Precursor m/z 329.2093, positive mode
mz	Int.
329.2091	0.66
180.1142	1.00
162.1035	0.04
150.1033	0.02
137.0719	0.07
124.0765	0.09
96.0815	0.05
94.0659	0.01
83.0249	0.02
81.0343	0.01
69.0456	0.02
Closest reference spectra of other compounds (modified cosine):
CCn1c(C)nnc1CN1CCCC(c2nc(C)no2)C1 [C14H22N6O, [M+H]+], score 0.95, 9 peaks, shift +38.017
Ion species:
[M+H]+
Provide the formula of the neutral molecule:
C17H24N6O
Annotate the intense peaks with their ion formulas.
180.1142 C9H14N3O+; 137.0719 C7H9N2O+; 124.0765 C7H10NO+
Enter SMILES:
Cc1noc(C2CCCN(Cc3nnc(C4CC4)n3C3CC3)C2)n1
Instrument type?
Bruker timsTOF Pro 2
Which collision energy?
20/40/60 eV combined
Collision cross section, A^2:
179.2
